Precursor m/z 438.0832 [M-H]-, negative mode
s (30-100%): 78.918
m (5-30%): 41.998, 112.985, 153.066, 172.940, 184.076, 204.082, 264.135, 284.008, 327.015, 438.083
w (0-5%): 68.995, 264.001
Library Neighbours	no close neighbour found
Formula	C19H23BrFN3O3
Precursor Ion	C19H22BrFN3O3-
Diagnostic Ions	78.918 = bromide, 41.998 = cyanate
Groups	amide; lactam; benzene ring; piperidine; aryl fluoride; aryl bromide
Smiles	CC1CCNC(=O)C1NC(=O)C1CCCCN1C(=O)c1ccc(Br)c(F)c1
Instrument	Orbitrap ID-X
Collision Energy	merged NCE 20/30/60
